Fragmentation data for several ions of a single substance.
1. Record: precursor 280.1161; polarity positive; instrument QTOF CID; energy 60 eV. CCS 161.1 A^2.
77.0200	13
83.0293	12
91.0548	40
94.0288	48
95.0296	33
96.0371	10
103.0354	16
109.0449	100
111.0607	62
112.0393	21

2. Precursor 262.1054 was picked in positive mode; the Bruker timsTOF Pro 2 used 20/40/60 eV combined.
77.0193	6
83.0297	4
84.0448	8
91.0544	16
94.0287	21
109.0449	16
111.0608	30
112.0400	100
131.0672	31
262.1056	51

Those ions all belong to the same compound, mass 279.1088 from 280.1161 as [M+H]+, 279.1087 from 262.1054 as [M+H-H2O]+.
Write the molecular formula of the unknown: C12H16F3NO3
Major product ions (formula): from the [M+H]+ precursor, 112.0393 C5H6NO2+, 111.0607 C7H8F+, 109.0449 C7H6F+, 103.0354 C5H5F2+, 94.0288 C5H4NO+
Molecular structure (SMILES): O=C(O)C1CC1C(=O)NC1CCCC(C(F)(F)F)C1
